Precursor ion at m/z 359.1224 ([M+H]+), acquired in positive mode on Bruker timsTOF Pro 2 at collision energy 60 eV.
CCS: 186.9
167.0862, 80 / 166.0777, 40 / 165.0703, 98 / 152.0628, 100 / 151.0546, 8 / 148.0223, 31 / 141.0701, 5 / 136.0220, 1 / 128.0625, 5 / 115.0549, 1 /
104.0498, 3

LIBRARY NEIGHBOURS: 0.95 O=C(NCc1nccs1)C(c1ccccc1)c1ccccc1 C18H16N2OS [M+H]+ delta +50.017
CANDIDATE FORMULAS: C13H25Cl2FN4S (-2.7 ppm), C22H18N2OS (+3.2 ppm), C18H24ClFO2S (-5.1 ppm), C15H15FN8S (+7.5 ppm), C22H15FN2O2 (+9.4 ppm); 99 CHNOPSFCl formulas within 10 ppm
FORMULA: C22H18N2OS
SMILES: O=C(NCc1nc2ccccc2s1)C(c1ccccc1)c1ccccc1
NAME: N-[(1,3-benzothiazol-2-yl)methyl]-2,2-diphenylacetamide
